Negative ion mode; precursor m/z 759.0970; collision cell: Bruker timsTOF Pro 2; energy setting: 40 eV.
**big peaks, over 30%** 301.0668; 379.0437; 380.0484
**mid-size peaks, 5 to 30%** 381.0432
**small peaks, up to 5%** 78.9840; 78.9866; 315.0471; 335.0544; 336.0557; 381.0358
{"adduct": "[2M-H]-", "neutral_mass": "380.0512", "precursor_ion": "C26H33F2N4O12S4-", "fragments": "78.9866 CH3O2S-", "formula": "C13H17FN2O6S2", "rdbe": "6", "groups": "carboxylic acid; amide; sulfonamide; morpholine; thiophene; aryl fluoride", "smiles": "C1(CN(CC(=O)O)S(C)(=O)=O)CN(C(=O)c2ccc(F)s2)CCO1"}
